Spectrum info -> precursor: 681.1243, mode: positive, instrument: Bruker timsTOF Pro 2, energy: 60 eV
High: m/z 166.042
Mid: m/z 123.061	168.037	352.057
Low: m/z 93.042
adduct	[2M+Na]+
neutral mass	329.0668
formula	C13H16FN3O2S2
fragments	123.061 C8H8F+
smiles	CC(c1ccccc1F)S(=O)(=O)Cc1nsc(N(C)C)n1
